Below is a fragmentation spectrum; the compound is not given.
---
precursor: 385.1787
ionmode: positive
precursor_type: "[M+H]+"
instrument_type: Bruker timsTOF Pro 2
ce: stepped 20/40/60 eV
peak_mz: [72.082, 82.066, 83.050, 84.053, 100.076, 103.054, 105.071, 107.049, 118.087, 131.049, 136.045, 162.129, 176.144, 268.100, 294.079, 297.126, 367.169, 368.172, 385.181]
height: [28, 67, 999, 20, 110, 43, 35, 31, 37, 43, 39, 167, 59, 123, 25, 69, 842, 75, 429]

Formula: C18H28N2O5S
Smiles: O=S(=O)(c1ccc(CCC(=O)NCC2(O)CCOC2)cc1)N(CC)CC
